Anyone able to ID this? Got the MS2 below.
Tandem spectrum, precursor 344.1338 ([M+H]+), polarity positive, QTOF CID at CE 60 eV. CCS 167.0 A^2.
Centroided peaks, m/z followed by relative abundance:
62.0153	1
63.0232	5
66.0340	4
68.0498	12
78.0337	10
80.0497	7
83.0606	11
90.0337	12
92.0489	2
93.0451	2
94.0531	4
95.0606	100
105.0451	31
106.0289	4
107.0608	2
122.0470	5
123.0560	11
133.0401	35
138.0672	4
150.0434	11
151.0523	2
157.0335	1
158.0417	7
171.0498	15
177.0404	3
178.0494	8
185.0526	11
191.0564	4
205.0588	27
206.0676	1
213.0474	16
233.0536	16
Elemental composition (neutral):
C14H16F3N5O2
Molecular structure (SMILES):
Cc1n[nH]cc1CNC(=O)NCc1ccnc(OCC(F)(F)F)c1
